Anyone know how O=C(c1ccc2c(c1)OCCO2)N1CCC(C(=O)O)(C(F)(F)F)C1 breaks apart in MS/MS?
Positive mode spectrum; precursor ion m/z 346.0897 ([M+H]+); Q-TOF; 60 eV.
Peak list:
**S, >30%** 163.040 [C9H7O3+] 135.044 [C8H7O2+] 107.013 [C6H3O2+]
**M, 5-30%** 146.042 [C6H6F2NO+] 118.047 [C5H6F2N+] 98.041 79.055 [C6H7+] 77.039 [C6H5+]
CCS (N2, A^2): 172.5
